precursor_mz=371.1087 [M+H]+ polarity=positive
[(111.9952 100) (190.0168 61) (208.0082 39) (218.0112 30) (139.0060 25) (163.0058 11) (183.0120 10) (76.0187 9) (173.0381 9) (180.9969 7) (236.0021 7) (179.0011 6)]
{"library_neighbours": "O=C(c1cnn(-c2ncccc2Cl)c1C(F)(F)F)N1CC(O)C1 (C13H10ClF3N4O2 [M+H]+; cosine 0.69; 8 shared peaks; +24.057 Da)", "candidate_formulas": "C16H17ClF2N4O2 (+1.7 ppm), C16H14N6O5 (-3.1 ppm), C11H17F3N6O3S (-5.6 ppm); 137 CHNOPSFCl formulas within 10 ppm", "formula": "C16H17ClF2N4O2", "smiles": "CCC1CN(C(=O)c2cnn(-c3ncccc3Cl)c2C(F)F)CC1O", "instrument": "Bruker timsTOF Pro 2", "collision_energy": "60 eV", "ccs": "179.3"}
